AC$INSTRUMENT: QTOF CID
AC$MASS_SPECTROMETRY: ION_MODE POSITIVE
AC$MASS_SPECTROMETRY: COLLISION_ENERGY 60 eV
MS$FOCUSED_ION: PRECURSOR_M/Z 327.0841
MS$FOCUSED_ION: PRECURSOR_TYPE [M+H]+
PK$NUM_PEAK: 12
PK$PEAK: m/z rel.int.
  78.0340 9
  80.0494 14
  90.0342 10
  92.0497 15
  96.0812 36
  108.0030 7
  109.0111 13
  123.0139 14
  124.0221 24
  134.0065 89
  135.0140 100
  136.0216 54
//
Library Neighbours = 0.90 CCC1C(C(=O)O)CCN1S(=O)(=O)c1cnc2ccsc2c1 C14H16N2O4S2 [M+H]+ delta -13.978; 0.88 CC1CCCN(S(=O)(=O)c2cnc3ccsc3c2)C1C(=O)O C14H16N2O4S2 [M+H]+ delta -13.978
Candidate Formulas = C16H13F3O4 (+0.7 ppm), C14H15F5OS (+1.4 ppm), C14H18N2O3S2 (+2.9 ppm), C16H16F2O3S (-6.1 ppm), C14H13ClF2N4O (+6.8 ppm); 83 CHNOPSFCl formulas within 10 ppm
Formula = C14H18N2O3S2
Rdbe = 7
Smiles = COCC1CCCN(S(=O)(=O)c2cnc3ccsc3c2)C1
